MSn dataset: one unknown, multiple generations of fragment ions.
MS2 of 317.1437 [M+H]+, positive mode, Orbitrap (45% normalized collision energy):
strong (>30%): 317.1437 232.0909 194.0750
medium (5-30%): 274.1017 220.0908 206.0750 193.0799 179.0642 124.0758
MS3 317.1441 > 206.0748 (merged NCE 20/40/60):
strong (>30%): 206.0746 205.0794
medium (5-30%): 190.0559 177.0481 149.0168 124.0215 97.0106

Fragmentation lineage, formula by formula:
C16H21N4OS+ -(C6H9NO)-> C10H12N3S+
FORMULA: C16H20N4OS
SMILES: CCc1nc(N2CCN3C(=O)CCC3C2)c2scc(C)c2n1
